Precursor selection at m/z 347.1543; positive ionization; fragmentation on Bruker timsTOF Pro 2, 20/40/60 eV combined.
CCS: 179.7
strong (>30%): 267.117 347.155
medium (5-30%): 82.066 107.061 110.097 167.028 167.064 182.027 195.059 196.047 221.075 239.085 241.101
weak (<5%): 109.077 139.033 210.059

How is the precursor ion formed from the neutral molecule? [M+H]+. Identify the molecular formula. C17H22N4O2S. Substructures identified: ester, tertiary amine, piperidine, thiazole. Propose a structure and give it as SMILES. CCOC(=O)c1csc(C2CCN(C(C)c3cnccn3)CC2)n1.
